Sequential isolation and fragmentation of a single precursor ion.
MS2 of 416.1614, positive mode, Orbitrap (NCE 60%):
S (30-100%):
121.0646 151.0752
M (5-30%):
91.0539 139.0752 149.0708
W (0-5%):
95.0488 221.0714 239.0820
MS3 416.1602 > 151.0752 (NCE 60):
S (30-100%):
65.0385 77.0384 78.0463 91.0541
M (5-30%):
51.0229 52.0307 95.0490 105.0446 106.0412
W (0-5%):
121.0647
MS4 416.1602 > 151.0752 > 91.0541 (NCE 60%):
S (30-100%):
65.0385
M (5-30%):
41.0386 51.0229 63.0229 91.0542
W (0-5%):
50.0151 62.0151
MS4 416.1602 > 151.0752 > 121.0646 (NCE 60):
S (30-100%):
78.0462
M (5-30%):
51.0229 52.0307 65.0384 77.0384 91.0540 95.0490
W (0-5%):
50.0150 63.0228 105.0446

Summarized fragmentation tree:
C24H22N3O4+ -(C15H11N3O2)-> C9H11O2+ -(C2H4O2)-> C7H7+
C24H22N3O4+ -(C15H11N3O2)-> C9H11O2+ -(CH2O)-> C8H9O+
{"adduct": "[M+H]+", "formula": "C24H21N3O4", "smiles": "COc1ccc(CNC(=O)c2nn(-c3ccccc3)c3ccccc3c2=O)c(OC)c1"}
